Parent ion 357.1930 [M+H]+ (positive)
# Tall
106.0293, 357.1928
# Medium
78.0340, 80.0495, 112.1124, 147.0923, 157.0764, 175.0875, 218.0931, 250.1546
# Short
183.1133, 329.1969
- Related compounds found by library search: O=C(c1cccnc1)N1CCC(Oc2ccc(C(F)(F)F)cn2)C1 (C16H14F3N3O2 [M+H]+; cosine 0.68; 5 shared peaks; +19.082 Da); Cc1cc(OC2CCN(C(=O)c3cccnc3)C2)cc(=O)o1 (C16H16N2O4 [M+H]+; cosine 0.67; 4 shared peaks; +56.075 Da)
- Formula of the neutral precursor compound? C19H24N4O3
- Tentative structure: O=C(c1ccncc1)N1CCC(N2C(=O)NC3(CCCCCC3)C2=O)C1
- MS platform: Bruker timsTOF Pro 2
- Energy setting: 40 eV
- CCS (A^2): 194.1
